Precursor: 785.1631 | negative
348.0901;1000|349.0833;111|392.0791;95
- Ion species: [2M-H]-
- Elemental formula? C16H18F3NO5S
- State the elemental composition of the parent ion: C32H35F6N2O10S2-
- Instrument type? Bruker timsTOF Pro 2
- Energy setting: 40 eV
- Collision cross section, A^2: 254.3
